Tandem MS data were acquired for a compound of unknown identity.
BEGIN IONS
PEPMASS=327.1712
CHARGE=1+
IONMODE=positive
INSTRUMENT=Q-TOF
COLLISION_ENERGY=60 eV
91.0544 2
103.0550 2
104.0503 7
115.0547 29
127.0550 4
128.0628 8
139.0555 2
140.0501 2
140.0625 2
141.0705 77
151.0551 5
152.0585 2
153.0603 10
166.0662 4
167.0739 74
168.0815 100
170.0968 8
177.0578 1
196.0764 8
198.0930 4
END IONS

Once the [M+H]+ adduct is accounted for, M = 327.1712 - 1.0073 = 326.1639 Da.
We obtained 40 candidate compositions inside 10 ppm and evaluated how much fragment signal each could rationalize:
C10H24FN6O3P +2.4 ppm, 66%
C19H22N2O3 +2.7 ppm, 97%
C9H20F2N8O3 +3.9 ppm, 66%
C17H19FN6 -4.9 ppm, 95%
C12H19FN8O2 +7.4 ppm, 65%
C19H22N2O3 and C17H19FN6 tie on the fragments. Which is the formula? C19H22N2O3 (+2.7 ppm, RDBE 10).
Explaining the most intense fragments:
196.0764 C13H10NO+, loss of C6H13NO2
170.0968 C12H12N+, loss of C7H11NO3
168.0815 C12H10N+, loss of C7H13NO3
167.0739 C12H9N+, loss of C7H14NO3
104.0503 C7H6N+, loss of C12H17NO3
Interpreted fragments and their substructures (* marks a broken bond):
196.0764 *C(=O)c1ccc(-c2ccccc2)nc1C
170.0968 *c1ccc(-c2ccccc2)nc1C
168.0815 *c1ccc(-c2ccccc2)nc1C
167.0739 *c1ccc(-c2ccccc2)nc1C
Hence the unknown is COC1CC(CO)N(C(=O)c2ccc(-c3ccccc3)nc2C)C1, corresponding to C19H22N2O3.
